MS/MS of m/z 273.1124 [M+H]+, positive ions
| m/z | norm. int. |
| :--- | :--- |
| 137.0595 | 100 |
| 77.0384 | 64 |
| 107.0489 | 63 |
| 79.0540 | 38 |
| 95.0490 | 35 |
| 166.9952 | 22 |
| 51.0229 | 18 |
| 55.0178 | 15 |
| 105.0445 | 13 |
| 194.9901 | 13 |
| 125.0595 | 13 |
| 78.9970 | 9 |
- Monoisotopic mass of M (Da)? 272.1049
- Formula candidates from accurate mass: C16H16O4 (+1.0 ppm), C9H16N6O2S (-1.5 ppm), C13H17FO5 (-3.2 ppm), C8H20N2O6S (+3.4 ppm), C11H17ClN4O2 (+4.1 ppm); 15 CHNOPSFCl formulas within 5 ppm
- Top-ranked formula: C16H16O4
- Class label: Linear 1,3-diarylpropanoids
- Natural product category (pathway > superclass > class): Shikimates and Phenylpropanoids / Flavonoids / Chalcones
- Annotated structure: COc1cc(O)ccc1CCC(=O)c1ccc(O)cc1
- Chemical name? Loureirin C
- Reported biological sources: Dracaena draco, Dracaena cochinchinensis, Dracaena cinnabari, Dracaena cambodiana
- MS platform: Orbitrap ID-X, MSn scans merged into one pseudo-MS2
- Energy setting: stepped or merged NCE 15/20/40/60
